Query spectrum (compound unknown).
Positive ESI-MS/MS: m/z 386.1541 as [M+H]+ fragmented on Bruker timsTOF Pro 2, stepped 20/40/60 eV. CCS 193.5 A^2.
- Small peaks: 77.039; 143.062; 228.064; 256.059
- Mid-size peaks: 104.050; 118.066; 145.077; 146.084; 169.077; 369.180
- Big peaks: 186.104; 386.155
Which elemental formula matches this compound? C20H23N3O3S. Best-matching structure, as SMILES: COc1cc(C)c(S(=O)(=O)Nc2c(C)nn(-c3ccccc3)c2C)cc1C.
